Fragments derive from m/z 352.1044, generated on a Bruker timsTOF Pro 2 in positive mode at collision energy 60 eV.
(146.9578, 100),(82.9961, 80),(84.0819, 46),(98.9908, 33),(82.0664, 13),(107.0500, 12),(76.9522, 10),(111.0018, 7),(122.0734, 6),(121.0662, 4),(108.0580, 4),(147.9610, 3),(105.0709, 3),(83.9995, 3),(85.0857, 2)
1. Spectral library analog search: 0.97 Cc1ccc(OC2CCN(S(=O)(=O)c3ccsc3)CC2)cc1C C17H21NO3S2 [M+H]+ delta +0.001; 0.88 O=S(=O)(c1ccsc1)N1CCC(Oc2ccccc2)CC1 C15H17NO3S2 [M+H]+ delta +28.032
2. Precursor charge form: [M+H]+
3. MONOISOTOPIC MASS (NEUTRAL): 351.0963
4. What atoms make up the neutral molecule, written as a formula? C17H21NO3S2
5. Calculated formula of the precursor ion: C17H22NO3S2+
6. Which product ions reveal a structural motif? 84.0819 = tetrahydropyridinium (piperidine type)
7. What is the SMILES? Cc1ccc(C)c(OC2CCN(S(=O)(=O)c3ccsc3)CC2)c1
